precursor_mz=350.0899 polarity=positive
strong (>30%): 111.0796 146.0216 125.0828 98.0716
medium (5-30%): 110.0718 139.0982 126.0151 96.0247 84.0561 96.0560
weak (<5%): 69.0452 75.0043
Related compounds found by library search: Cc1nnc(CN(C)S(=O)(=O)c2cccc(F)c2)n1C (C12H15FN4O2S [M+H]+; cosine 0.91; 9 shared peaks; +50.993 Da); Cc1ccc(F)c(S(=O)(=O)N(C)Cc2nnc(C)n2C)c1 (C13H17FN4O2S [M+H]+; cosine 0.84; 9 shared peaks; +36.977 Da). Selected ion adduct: [M+H]+. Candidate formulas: C12H14F3N5O2S (+1.7 ppm), C9H13ClFN9O3 (+3.5 ppm), C11H16FN5O5S (-8.6 ppm); 101 CHNOPSFCl formulas within 10 ppm. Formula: C12H14F3N5O2S. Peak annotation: 146.0216 C6H3F3N+; 139.0982 C6H11N4+; 126.0151 C6H2F2N+; 98.0716 C4H8N3+; 96.0560 C4H6N3+; 84.0561 C3H6N3+. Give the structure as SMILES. N(C)(Cc1nnc(C)n1C)S(=O)(=O)c1ccc(C(F)(F)F)nc1. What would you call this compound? N-[(4,5-dimethyl-4H-1,2,4-triazol-3-yl)methyl]-N-methyl-6-(trifluoromethyl)pyridine-3-sulfonamide. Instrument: Bruker timsTOF Pro 2. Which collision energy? 60 eV. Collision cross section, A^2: 176.1.
